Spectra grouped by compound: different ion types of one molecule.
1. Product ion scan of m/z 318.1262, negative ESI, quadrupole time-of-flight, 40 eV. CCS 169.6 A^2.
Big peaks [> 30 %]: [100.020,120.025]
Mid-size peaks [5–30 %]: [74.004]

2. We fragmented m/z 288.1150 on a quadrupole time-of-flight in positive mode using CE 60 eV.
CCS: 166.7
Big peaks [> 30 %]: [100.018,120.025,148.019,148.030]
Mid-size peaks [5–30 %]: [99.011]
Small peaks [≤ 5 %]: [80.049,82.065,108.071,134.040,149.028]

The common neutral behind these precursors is 319.1335 from 318.1262 as [M-H]-; 319.1339 from 288.1150 as [M+H-CH3OH]+.
Formula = C16H18FN3O3
Fragments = from the [M-H]- precursor, 120.025 C7H3FN-, 100.020 C7H2N-
Smiles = CNC(=O)C1(COC)CCCN1C(=O)c1ccc(F)c(C#N)c1
